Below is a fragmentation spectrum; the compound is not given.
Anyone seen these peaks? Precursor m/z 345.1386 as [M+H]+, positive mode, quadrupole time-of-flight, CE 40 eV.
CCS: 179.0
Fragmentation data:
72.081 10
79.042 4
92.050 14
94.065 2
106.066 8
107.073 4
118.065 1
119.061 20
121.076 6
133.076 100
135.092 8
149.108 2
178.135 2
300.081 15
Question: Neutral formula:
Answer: C17H20N4O2S
Question: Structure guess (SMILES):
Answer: CN(C)CCN(Cc1ccccn1)S(=O)(=O)c1ccc(C#N)cc1
